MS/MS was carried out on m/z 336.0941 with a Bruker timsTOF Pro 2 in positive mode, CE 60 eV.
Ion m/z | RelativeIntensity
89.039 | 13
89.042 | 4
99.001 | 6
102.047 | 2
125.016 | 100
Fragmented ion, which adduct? [M+H]+. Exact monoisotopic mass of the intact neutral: 335.0859. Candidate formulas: C13H21NO5S2 (+2.1 ppm), C16H18ClN3OS (+2.7 ppm), C11H10FN9O3 (-6.7 ppm), C19H14FN3S (-7.2 ppm), C13H18FNO6S (+8.8 ppm); 82 CHNOPSFCl formulas within 10 ppm. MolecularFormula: C16H18ClN3OS. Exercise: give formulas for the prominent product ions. 125.016 C7H6Cl+; 89.042 C4H9S+; 89.039 C7H5+. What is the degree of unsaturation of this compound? 9. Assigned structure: C1CSCCC1NC(=O)c1cnn(Cc2ccccc2Cl)c1.
